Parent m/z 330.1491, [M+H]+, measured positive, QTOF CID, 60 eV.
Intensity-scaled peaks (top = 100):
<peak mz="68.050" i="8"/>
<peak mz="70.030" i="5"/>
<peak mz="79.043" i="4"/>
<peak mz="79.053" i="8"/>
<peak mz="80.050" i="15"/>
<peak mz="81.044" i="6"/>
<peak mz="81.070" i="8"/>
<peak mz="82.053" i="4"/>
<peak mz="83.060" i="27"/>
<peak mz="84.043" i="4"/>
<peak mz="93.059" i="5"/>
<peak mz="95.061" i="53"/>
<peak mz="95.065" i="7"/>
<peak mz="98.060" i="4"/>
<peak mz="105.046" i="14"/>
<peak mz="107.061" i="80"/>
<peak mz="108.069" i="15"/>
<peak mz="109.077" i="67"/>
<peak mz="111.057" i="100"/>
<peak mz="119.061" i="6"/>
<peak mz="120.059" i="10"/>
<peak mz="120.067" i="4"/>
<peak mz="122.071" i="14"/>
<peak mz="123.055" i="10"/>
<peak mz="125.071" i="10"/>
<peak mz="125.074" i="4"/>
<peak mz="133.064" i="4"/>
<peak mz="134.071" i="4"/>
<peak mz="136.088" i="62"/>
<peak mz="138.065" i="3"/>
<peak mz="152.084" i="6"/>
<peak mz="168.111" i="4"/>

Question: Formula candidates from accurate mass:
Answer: C14H23N3O4S (+2.7 ppm), C13H26Cl2FN3O (-5.7 ppm), C13H26F2NO2PS (+8.6 ppm); 47 CHNOPSFCl formulas within 10 ppm
Question: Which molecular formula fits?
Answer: C14H23N3O4S
Question: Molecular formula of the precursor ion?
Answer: C14H24N3O4S+
Question: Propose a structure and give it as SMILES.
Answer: Cn1cc(C2CN(S(=O)(=O)CC3CCOCC3)CCO2)cn1
